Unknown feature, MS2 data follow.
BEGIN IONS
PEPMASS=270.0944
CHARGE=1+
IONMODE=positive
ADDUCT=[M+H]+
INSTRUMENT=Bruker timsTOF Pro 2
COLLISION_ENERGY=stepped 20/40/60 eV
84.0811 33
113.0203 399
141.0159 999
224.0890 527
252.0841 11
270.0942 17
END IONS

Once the [M+H]+ adduct is accounted for, M = 270.0944 - 1.0073 = 269.0871 Da.
Accurate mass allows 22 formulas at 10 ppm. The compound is C13H13F2NO3 (+2.9 ppm, 7 rings plus double bonds).
Explaining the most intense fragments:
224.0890 C12H12F2NO+, loss of formic acid (or H2O + CO) (CH2O2)
141.0159 C7H3F2O+, loss of C6H11NO2
113.0203 C6H3F2+, loss of C7H11NO3
84.0811 C5H10N+, loss of C8H4F2O3; tetrahydropyridinium (piperidine type)
Suggested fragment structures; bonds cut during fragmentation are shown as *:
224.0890 *C1CCCCN1C(=O)c1cc(F)ccc1F
141.0159 *C(=O)c1cc(F)ccc1F
113.0203 *c1cc(F)ccc1F
84.0811 *C1CCCCN1*
The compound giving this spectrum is (2R)-1-(2,5-difluorobenzoyl)piperidine-2-carboxylic acid, C13H13F2NO3, SMILES O=C(O)C1CCCCN1C(=O)c1cc(F)ccc1F.
